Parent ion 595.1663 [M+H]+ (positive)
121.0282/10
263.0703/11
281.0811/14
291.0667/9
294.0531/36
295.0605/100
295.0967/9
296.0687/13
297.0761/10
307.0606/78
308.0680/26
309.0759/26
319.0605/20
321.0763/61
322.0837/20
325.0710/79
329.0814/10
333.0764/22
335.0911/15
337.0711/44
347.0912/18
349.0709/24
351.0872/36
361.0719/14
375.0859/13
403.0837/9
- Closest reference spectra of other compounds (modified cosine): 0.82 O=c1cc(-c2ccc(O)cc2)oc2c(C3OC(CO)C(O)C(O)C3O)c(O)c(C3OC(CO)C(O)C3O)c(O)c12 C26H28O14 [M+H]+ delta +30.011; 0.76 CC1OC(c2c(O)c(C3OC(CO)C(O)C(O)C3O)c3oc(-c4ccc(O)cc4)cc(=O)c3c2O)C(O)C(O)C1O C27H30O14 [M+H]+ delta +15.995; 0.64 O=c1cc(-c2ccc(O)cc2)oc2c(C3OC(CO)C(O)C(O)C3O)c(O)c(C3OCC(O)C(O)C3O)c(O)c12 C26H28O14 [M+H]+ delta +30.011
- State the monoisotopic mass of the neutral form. 594.1585
- What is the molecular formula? C27H30O15
- What's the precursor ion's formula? C27H31O15+
- Chemotaxonomic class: Phenylpropanoids and polyketides > Isoflavonoids > Isoflavonoid C-glycosides
- NP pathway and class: Shikimates and Phenylpropanoids / Isoflavonoids / Isoflavones
- Which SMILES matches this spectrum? O=c1c(-c2ccc(O)cc2)coc2c(C3OC(CO)C(O)C(O)C3O)c(O)c(C3OC(CO)C(O)C(O)C3O)c(O)c12
- So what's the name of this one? Paniculatin
- Usual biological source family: Rutaceae
- Instrument: Orbitrap ID-X
- Energy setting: NCE 60
